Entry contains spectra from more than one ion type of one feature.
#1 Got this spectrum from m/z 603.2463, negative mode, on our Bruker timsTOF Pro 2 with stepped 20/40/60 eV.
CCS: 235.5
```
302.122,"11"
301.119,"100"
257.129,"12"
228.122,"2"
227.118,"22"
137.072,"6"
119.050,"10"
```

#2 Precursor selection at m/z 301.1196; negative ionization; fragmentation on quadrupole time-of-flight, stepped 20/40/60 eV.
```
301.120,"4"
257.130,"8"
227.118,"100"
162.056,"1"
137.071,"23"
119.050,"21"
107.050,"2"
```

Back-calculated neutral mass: 302.1268 from 603.2463 as [2M-H]-, 302.1269 from 301.1196 as [M-H]-.
formula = C16H18N2O4
fragments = from the [2M-H]- precursor, 301.119 C16H17N2O4-, 257.129 C15H17N2O2-, 227.118 C14H15N2O-, 137.072 C7H9N2O-, 119.050 C8H7O-
smiles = COc1ccc(CNC(=O)C2(C#N)CCCC2)cc1C(=O)O
